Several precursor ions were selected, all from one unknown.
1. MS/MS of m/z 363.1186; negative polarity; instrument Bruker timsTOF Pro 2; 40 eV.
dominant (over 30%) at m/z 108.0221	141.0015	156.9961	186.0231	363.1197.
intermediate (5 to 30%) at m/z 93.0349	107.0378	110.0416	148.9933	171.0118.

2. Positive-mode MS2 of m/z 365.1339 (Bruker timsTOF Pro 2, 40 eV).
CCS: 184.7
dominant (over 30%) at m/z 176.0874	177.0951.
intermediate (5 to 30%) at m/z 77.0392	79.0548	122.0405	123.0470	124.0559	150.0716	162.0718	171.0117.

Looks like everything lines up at 364.1259 from 363.1186 as [M-H]-, 364.1266 from 365.1339 as [M+H]+ neutral.
1. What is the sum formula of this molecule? C18H21FN2O3S
2. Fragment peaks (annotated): from the [M+H]+ precursor, 176.0874 C11H11FN+; 171.0117 C7H7O3S+; 162.0718 C10H9FN+; 124.0559 C7H7FN+; 122.0405 C7H5FN+
3. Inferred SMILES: COc1ccccc1S(=O)(=O)NCC1CCN(c2ccc(F)cc2)C1
